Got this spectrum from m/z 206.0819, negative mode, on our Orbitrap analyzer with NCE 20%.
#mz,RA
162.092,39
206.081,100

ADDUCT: [M-H]-
CANDIDATE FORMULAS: C9H15F2NS (-0.7 ppm), C11H13NO3 (-1.8 ppm), C6H14ClN5O (+2.4 ppm), C5H14N5O2P (+3.2 ppm)
FORMULA: C11H13NO3
NEUTRAL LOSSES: CO2 (carbon dioxide) to 162.092
GROUPS: carboxylic acid, pyridine
SMILES: O=C(O)c1cc2c([nH]c1=O)CCCCC2
